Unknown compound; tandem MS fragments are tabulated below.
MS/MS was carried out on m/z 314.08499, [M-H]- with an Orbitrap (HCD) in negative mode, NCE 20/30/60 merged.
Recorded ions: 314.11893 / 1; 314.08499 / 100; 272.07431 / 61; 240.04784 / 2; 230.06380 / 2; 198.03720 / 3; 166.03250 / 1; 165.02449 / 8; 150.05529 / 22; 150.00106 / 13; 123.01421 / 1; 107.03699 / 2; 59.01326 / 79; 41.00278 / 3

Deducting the [M-H]- adduct from the precursor gives 314.08499 + 1.0073 = 315.0923 Da.
Formula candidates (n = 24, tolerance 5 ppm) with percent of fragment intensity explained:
C11H18N5O2PS +1.2 ppm, 100%
C17H17NO3S -2.1 ppm, 100%
C11H16F3NO6 -2.2 ppm, 84%
C8H19FN5O3PS -2.4 ppm, 93%
C10H14FN7O2S +2.8 ppm, 100%
Coverage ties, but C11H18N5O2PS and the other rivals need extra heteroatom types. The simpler C17H17NO3S is right (-2.1 ppm; RDBE 10).
Fragment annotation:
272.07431 C15H14NO2S-, loss of ketene (C2H2O)
198.03720 C12H8NS-, loss of C5H8O3
165.02449 C8H7NOS-, loss of C9H9O2
150.00106 C7H4NOS-, loss of C10H12O2
59.01326 C2H3O2-, loss of C15H13NOS; acetate or sugar cross-ring ion
Proposed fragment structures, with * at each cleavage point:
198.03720 *Nc1ccc(Sc2ccccc2*)cc1
165.02449 *Sc1ccc(NC(C)=O)cc1
150.00106 *Sc1ccc(NC(*)=O)cc1
59.01326 *OC(C)=O
Verdict: 2-{[4-(acetylamino)phenyl]sulfanyl}benzyl acetate, formula C17H17NO3S, SMILES CC(=O)Nc1ccc(Sc2ccccc2COC(C)=O)cc1.
